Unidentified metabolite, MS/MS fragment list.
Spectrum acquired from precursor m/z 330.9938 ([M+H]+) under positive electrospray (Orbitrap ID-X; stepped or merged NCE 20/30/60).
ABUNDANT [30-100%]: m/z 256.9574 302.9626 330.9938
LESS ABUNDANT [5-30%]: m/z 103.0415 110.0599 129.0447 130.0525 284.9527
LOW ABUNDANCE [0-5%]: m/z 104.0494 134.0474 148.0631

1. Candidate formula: C11H11IN2O2
2. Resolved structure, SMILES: CCOC(=O)c1nc2cc(C)ccn2c1I
